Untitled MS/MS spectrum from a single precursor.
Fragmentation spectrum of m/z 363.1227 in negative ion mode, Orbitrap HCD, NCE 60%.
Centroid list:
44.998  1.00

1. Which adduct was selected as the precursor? [M+HCOO]-
2. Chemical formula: C16H19ClN4O
3. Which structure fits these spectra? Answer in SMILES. O=C(NCc1cn2cc(Cl)ccc2n1)C1CC12CCNCC2
